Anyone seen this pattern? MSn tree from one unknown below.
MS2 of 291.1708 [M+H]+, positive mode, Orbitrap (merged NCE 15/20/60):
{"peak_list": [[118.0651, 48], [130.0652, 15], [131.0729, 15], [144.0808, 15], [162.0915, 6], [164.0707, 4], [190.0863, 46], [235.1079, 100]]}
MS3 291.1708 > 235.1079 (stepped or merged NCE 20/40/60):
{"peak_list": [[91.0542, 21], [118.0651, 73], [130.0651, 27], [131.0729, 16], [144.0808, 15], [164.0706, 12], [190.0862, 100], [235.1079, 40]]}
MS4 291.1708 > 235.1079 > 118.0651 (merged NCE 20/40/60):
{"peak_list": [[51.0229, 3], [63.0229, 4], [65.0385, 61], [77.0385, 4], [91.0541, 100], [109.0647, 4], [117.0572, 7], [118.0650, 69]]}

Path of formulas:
C16H23N2O3+ -(C4H8)-> C12H15N2O3+ -(C4H7NO3)-> C8H8N+
1. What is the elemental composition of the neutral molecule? C16H22N2O3
2. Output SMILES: CC(C)(C)OC(=O)CN1C(=O)C(N)CCc2ccccc21
